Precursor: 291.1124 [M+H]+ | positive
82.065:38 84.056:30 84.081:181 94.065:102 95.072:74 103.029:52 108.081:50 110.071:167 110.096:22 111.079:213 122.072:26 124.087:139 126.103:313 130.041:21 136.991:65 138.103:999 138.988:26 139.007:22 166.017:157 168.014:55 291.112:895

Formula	C13H15ClN6
Fragments	138.103 C7H12N3+, 126.103 C6H12N3+, 111.079 C5H9N3+
Rdbe	9
Smiles	CC(C)c1nnc(CNc2ncc(C#N)cc2Cl)n1C
Instrument	Bruker timsTOF Pro 2
Collision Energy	stepped 20/40/60 eV
Ccs	172.1
